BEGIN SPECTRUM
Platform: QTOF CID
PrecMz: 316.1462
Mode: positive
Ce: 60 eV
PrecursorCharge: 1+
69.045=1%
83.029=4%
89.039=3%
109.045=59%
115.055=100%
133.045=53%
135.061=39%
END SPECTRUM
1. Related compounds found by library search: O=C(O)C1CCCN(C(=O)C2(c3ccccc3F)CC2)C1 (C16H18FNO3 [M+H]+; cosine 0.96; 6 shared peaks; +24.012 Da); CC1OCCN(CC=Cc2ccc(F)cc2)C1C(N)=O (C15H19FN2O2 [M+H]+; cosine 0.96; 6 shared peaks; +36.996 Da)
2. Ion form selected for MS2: [M+H]+
3. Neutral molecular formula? C17H18FN3O2
4. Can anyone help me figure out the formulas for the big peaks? 135.061 C9H8F+, 133.045 C9H6F+, 115.055 C9H7+, 109.045 C7H6F+
5. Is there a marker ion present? 109.045 = fluorobenzyl
6. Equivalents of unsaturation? 10
7. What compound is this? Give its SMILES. O=C(NC1CC(O)C1n1cccn1)C1(c2ccccc2F)CC1
8. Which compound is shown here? 1-(2-fluorophenyl)-N-[(1S,2R,3R)-3-hydroxy-2-(1H-pyrazol-1-yl)cyclobutyl]cyclopropane-1-carboxamide
